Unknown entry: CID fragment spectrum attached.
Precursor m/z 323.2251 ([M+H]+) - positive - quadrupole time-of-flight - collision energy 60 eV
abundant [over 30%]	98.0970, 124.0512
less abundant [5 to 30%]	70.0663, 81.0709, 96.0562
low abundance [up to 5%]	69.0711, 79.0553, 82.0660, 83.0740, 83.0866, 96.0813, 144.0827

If [M+H]+ is correct, the neutral compound is 323.2251 - 1.0073 = 322.2178 Da.
15 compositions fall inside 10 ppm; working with C17H27FN4O (+2.9 ppm; RDBE 6).
The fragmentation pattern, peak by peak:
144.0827 C7H11FNO+, loss of C10H17N3
124.0512 C5H6N3O+, loss of C12H22FN
98.0970 C6H12N+, loss of C11H16FN3O
96.0813 C6H10N+, loss of C11H18FN3O
83.0866 C6H11+, loss of C11H17FN4O
83.0740 C5H9N+, loss of C12H19FN3O
82.0660 C5H8N+, loss of C12H20FN3O
81.0709 C6H9+, loss of C11H19FN4O
70.0663 C4H8N+, loss of C13H20FN3O
Substructure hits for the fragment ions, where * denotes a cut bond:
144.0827 *C(=O)N1CCCC(C)(F)C1
124.0512 *C(=O)Nc1cc(C)n(*)n1
98.0970 *N1CCCC(*)(C)C1
96.0813 *N1CCCC(*)(C)C1
Structure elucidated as Cc1cc(NC(=O)N2CCCC(C)(F)C2)nn1C1CCCCC1; its formula is C17H27FN4O.
